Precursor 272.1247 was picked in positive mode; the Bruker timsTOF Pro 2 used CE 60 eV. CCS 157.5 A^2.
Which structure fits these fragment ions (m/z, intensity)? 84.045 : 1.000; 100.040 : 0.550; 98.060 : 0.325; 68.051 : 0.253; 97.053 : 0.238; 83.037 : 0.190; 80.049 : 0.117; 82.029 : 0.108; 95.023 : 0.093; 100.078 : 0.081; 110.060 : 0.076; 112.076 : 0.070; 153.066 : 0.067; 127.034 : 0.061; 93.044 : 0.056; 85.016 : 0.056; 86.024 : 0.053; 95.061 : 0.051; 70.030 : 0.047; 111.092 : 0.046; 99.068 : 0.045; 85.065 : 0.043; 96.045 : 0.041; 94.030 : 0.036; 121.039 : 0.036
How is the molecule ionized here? [M+H]+. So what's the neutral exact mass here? 271.1168. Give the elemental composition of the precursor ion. C11H18N3O5+. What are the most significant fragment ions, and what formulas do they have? 100.040 C4H6NO2+; 98.060 C5H8NO+; 97.053 C5H7NO+; 84.045 C4H6NO+; 83.037 C4H5NO+; 82.029 C4H4NO+; 80.049 C5H6N+; 68.051 C4H6N+. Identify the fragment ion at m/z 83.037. C4H5NO+. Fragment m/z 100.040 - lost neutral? C7H12N2O3. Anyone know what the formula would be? C11H17N3O5. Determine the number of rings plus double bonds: 5. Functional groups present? amide, methoxy, pyrrolidine. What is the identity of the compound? 3-{2-[(3R,4S)-3,4-dimethoxypyrrolidin-1-yl]-2-oxoethyl}-5-methyl-2,3-dihydro-1,3,4-oxadiazol-2-one. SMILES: COC1CN(C(=O)Cn2nc(C)oc2=O)CC1OC.
